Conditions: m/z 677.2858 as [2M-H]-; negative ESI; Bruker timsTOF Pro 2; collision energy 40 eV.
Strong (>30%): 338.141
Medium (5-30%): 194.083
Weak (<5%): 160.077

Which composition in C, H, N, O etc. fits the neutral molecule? C20H21NO4
Major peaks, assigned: 338.141 C20H20NO4-; 194.083 C10H12NO3-
RDBE: 11
Any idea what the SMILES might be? COc1cccc(C(CC(=O)O)NC(=O)C2CCc3ccccc32)c1
What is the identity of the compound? 3-[(2,3-dihydro-1H-inden-1-yl)formamido]-3-(3-methoxyphenyl)propanoic acid
